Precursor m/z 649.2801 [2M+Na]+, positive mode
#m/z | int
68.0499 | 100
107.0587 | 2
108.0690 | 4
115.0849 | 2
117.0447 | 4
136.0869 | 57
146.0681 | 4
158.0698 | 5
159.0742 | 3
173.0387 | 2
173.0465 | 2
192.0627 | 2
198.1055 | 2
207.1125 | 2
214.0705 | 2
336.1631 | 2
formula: C15H16FN7
fragments: 158.0698 C7H9N3Na+, 146.0681 C6H9N3Na+, 136.0869 C7H10N3+, 117.0447 C7H5N2+, 68.0499 C4H6N+
name: 1-(2-fluoro-5-methylphenyl)-5-{[3-(1H-pyrazol-1-yl)azetidin-1-yl]methyl}-1H-1,2,3,4-tetrazole
smiles: C(c1nnnn1-c1cc(C)ccc1F)N1CC(n2cccn2)C1
instrument: Bruker timsTOF Pro 2
collision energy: 60 eV
ccs: 247.6
